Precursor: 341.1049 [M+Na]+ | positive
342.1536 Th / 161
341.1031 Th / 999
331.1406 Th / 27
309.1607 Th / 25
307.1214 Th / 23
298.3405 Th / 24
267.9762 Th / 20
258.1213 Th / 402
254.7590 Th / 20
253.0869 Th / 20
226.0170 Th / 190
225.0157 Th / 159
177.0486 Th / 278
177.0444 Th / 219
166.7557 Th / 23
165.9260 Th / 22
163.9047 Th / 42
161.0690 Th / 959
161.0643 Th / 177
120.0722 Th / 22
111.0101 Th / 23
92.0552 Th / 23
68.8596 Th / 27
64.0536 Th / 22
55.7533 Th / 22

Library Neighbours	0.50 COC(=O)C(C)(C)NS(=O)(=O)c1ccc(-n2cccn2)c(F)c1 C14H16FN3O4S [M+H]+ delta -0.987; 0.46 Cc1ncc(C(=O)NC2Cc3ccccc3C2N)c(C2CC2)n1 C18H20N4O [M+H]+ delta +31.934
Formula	C15H18N4O2S
Fragments	161.0690 C7H10N2NaO+
Name	3-[(4-cyclopropyl-1,3-thiazol-2-yl)methyl]-1-(3-methoxy-6-methylpyridin-2-yl)urea
Smiles	COc1ccc(C)nc1NC(=O)NCc1nc(C2CC2)cs1
Instrument	Bruker timsTOF Pro 2
Collision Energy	20 eV
Ccs	257.9
